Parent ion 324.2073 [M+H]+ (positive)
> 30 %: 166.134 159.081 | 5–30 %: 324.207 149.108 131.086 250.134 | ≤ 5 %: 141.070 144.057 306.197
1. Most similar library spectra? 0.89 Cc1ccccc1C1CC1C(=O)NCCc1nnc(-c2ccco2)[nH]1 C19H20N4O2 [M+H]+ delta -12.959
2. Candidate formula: C20H25N3O
3. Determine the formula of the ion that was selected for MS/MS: C20H26N3O+
4. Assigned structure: CC1C(C(=O)NC(c2ncccn2)C(C)(C)C)C1c1ccccc1
5. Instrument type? Bruker timsTOF Pro 2
6. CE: 20 eV
7. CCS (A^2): 185.4
